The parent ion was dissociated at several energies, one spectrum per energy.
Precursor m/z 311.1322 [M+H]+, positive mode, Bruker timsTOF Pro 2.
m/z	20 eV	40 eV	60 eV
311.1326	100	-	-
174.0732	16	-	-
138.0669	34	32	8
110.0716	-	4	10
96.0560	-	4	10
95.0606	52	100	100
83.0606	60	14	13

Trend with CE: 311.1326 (C14H17F2N4O2+) dominant early, 95.0606 (C5H7N2+) dominant late.
FRAGMENTS: 174.0732 C8H10F2NO+, 110.0716 C5H8N3+, 95.0606 C5H7N2+, 83.0606 C4H7N2+
FORMULA: C14H16F2N4O2
SMILES: Cn1cc(CNC(=O)NCCOc2ccc(F)c(F)c2)cn1
NAME: 1-[2-(3,4-difluorophenoxy)ethyl]-3-[(1-methyl-1H-pyrazol-4-yl)methyl]urea
